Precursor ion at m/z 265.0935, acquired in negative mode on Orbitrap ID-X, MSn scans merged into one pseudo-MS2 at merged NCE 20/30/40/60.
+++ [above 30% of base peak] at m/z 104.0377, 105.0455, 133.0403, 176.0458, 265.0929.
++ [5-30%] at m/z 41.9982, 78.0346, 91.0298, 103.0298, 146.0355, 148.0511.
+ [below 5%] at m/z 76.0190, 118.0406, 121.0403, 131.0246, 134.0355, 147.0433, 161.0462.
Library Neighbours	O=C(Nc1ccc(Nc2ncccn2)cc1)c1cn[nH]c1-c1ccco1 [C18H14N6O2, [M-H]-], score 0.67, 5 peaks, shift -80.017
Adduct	[M-H]-
Neutral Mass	266.1015
Formula	C11H14N4O4
Class	Organoheterocyclic compounds / Pyrrolopyrimidines
Smiles	O=c1nc[nH]c2c(C3NC(CO)C(O)C3O)c[nH]c12
Name	Forodesine
